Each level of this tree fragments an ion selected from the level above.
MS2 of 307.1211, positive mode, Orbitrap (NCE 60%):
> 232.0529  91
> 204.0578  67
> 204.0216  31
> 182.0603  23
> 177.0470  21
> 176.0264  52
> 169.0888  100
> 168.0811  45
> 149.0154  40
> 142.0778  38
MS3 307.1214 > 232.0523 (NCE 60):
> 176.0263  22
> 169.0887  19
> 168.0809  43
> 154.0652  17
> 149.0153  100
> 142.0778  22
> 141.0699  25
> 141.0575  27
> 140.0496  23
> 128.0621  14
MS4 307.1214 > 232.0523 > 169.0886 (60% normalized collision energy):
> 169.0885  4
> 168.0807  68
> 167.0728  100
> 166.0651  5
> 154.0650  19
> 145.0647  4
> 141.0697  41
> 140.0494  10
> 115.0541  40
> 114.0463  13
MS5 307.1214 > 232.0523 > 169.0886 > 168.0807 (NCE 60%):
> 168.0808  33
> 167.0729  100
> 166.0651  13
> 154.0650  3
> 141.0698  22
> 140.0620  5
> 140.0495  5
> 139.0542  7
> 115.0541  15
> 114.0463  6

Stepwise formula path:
C16H20ClN2O2+ -(C3H9NO)-> C13H11ClNO+ -(CClO)-> C12H11N+ -(H)-> C12H10N+
By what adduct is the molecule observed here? [M+H]+. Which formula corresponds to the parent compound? C16H19ClN2O2. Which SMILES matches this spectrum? n1(CC)cc(-c2ccc(Cl)cc2)cc1C(=O)NCCOC.
